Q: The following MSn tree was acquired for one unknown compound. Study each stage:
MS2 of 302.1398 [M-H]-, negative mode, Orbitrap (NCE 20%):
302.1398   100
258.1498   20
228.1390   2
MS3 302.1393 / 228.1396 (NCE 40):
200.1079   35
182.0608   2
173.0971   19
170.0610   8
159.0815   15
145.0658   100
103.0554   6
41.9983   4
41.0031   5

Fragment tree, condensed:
C17H20NO4-, minus C2H2O3 gives C15H18NO-
Question: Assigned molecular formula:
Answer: C17H21NO4
Question: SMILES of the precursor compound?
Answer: O=C(NC1(C(=O)O)CCOCC1)c1ccc(C2CCC2)cc1
